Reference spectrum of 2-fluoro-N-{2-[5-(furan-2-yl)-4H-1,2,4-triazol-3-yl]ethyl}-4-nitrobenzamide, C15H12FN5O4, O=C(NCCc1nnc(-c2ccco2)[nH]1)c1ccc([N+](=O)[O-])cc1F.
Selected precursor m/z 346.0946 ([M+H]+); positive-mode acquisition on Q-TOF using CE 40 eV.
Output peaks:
pk 162.0667 100 / pk 134.0720 30 / pk 168.0100 19 / pk 110.0177 10 / pk 138.0119 8 / pk 122.0171 7 / pk 81.0461 3
